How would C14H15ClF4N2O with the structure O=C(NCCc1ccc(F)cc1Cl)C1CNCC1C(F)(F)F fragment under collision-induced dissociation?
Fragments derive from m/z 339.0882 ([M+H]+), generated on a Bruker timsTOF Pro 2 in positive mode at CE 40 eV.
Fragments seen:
| m/z | rel. int. |
|---|---|
| 98.040 | 7 |
| 121.045 | 8 |
| 137.021 | 23 |
| 138.053 | 90 |
| 157.022 | 100 |
| 166.048 | 60 |
| 310.063 | 9 |
CCS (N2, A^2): 168.2
